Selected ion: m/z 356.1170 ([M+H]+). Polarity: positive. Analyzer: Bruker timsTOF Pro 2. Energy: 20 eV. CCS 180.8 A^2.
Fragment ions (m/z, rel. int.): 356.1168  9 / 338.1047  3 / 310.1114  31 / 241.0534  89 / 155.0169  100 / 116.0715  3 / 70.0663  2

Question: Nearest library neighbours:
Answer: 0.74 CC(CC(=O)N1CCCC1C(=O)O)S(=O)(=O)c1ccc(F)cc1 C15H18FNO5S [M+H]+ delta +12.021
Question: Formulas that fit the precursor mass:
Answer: C16H21NO6S (+2.2 ppm), C11H22ClF4N3OS (-3.1 ppm), C9H21F3N3O6P (-6.4 ppm); 85 CHNOPSFCl formulas within 10 ppm
Question: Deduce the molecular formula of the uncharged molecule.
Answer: C16H21NO6S
Question: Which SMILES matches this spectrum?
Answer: COc1ccc(S(=O)(=O)CC(C)C(=O)N2CCCC2C(=O)O)cc1
Question: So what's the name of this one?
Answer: (2R)-1-[3-(4-methoxybenzenesulfonyl)-2-methylpropanoyl]pyrrolidine-2-carboxylic acid
